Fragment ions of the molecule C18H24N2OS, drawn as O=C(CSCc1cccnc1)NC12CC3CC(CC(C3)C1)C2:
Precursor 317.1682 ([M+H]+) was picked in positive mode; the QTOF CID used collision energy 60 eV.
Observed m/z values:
large, >30%: m/z 77.0388 [C6H5+], 79.0544 [C6H7+], 91.0543, 93.0701 [C7H9+], 107.0859 [C8H11+], 124.0220 [C6H6NS+], 135.1176 [C10H15+]
medium, 5-30%: m/z 67.0543, 80.0495 [C5H6N+], 81.0699 [C6H9+], 93.0574 [C6H7N+], 105.0703
CCS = 182.7
